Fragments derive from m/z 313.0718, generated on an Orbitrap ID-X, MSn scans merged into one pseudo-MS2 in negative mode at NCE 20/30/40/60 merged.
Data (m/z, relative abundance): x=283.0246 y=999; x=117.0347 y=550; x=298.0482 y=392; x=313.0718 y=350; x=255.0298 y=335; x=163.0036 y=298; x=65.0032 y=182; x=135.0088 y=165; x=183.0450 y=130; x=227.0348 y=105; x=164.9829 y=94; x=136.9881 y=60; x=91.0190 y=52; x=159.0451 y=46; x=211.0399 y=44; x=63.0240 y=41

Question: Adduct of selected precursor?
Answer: [M-H]-
Question: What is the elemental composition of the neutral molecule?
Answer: C17H14O6
Question: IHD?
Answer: 11
Question: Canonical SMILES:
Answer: c1(=O)cc(-c2ccc(OC)cc2)oc2cc(O)c(OC)c(O)c12
Question: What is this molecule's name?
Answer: Pectolinarigenin
